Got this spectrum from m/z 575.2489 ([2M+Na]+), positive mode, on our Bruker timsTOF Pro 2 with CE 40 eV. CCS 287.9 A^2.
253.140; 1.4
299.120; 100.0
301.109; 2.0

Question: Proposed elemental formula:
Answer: C15H20N2OS
Question: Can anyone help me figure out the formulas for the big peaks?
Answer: 299.120 C15H20N2NaOS+
